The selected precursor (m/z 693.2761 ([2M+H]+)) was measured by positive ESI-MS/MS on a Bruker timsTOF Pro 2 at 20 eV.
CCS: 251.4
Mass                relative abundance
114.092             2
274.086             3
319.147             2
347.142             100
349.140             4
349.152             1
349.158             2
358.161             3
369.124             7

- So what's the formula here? C18H22N2O3S
- Exercise: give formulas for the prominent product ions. 347.142 C18H23N2O3S+
- Annotation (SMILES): CN(C)C(=O)C(C)(C)NS(=O)(=O)c1ccccc1-c1ccccc1
